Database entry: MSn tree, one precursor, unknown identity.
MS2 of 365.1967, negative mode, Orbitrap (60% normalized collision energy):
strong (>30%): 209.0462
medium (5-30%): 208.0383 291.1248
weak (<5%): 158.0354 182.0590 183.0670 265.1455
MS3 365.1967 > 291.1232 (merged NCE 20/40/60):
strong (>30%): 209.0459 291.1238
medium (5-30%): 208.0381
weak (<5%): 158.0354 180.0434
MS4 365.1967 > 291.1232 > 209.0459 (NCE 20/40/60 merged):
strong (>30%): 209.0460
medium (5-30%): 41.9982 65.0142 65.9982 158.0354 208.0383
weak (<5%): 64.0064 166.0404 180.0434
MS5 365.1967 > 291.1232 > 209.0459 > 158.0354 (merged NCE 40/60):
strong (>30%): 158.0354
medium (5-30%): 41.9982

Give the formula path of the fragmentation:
C21H25N4O2- -(C4H10O)-> C17H15N4O- -(C6H10)-> C11H5N4O- -(C3HN)-> C8H4N3O-
adduct: [M-H]-
formula: C21H26N4O2
smiles: CCC(C)OC(=O)c1c(N)n(C2CCCCC2)c2nc3ccccc3nc12
